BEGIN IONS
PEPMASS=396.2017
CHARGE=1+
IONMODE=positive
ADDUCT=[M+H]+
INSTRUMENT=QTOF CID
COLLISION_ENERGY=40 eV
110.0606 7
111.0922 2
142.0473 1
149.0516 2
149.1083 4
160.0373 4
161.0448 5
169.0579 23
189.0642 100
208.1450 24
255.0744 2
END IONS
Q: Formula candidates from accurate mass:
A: C17H29F3N3O2P (-1.3 ppm), C19H24F3N5O (+2.9 ppm), C13H26F5N5O3 (-2.9 ppm); 64 CHNOPSFCl formulas within 10 ppm
Q: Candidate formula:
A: C19H24F3N5O
Q: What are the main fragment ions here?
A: 208.1450 C11H18N3O+; 189.0642 C8H8F3N2+; 110.0606 C6H8NO+
Q: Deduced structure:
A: c1cnc(CNCC2CC(=O)N(C)C2c2c(C)nn(C)c2C)c(C(F)(F)F)c1
